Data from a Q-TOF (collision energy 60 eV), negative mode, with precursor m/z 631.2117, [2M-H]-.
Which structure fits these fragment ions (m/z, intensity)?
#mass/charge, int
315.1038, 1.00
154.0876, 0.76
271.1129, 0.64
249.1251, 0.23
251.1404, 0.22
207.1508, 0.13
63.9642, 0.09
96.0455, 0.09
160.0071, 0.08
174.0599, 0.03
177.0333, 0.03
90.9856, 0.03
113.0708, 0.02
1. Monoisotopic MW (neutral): 316.1093
2. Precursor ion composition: C26H39N4O10S2-
3. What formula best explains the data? C13H20N2O5S
4. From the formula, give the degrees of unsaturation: 5
5. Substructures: carboxylic acid; amide; sulfonamide; pyrrolidine
6. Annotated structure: O=C(O)C1CN(C(=O)CN2CCCS2(=O)=O)CC1C1CC1
